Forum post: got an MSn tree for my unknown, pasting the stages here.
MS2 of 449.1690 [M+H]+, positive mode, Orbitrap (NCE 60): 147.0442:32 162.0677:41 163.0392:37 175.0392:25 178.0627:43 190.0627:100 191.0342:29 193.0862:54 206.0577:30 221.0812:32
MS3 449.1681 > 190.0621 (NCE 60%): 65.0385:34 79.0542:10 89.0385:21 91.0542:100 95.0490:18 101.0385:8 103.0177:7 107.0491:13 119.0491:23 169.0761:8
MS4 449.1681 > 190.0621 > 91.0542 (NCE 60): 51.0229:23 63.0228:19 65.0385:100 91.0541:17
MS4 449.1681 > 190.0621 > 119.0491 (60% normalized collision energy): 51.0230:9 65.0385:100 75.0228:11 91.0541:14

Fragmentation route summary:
C23H24F3N2O4+ -(C12H14F3N2O)-> C11H10O3+ -(C4H3O3)-> C7H7+
C23H24F3N2O4+ -(C12H14F3N2O)-> C11H10O3+ -(C3H3O2)-> C8H7O+
1. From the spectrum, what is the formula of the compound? C23H23F3N2O4
2. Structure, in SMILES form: COc1cc(C=CC(=O)NCCn2c(C(F)(F)F)cc3ccccc32)cc(OC)c1OC
3. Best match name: TG6-10-1
